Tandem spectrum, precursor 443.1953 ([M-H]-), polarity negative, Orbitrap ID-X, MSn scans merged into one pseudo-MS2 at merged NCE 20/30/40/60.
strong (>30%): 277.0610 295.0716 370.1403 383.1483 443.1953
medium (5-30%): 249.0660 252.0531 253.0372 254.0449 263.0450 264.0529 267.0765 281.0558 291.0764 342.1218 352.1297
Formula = C22H28N4O6
Fragments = 370.1403 C19H20N3O5-, 352.1297 C19H18N3O4-, 342.1218 C18H18N2O5-, 295.0716 C16H11N2O4-, 291.0764 C17H11N2O3-, 277.0610 C16H9N2O3-, 263.0450 C15H7N2O3-, 254.0449 C14H8NO4-
Class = Benzenoids > Anthracenes > Anthraquinones
Groups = ketone; phenol; alcohol; secondary amine; aniline nitrogen; benzene ring
Smiles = N(CCO)CCNc1ccc(NCCNCCO)c2c1C(=O)c1c(O)ccc(O)c1C2=O
Name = mitoxantrone
